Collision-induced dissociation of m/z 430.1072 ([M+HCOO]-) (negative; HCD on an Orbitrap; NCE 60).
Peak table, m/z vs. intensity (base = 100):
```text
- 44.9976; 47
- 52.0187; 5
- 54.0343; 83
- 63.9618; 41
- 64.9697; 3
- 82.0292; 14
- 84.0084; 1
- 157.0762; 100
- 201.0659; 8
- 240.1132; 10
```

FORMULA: C19H19N3O4S
FRAGMENTS: 240.1132 C14H14N3O-; 82.0292 C4H4NO-; 63.9618 O2S-; 54.0343 C3H4N-; 52.0187 C3H2N-
SMILES: Cn1nc(-c2ccccc2)cc1C(=O)N1CC(S(=O)(=O)Cc2ccco2)C1
